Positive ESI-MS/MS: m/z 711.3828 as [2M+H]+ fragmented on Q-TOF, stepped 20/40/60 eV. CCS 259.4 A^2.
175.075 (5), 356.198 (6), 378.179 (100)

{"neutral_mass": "355.1896", "formula": "C20H25N3O3", "precursor_ion": "C40H51N6O6+", "smiles": "CCc1nc(C2CCCCN2C(=O)c2cccc3c2OCC3(C)C)no1"}
